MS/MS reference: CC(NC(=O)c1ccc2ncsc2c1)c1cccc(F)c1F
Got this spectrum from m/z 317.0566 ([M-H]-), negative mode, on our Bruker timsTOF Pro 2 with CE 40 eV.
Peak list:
above 30% of base peak at m/z 93.0148 113.0215 134.0073 208.0225.
5-30% at m/z 159.0026 236.0180 281.0202 282.0264.
Ion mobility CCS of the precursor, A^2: 173.3
